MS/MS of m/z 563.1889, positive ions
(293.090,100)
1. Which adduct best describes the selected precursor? [2M+Na]+
2. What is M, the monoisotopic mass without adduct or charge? 270.1004
3. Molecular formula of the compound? C15H14N2O3
4. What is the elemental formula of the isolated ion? C30H28N4NaO6+
5. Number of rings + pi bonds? 10
6. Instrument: Bruker timsTOF Pro 2
7. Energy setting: 20/40/60 eV combined
8. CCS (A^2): 218.9
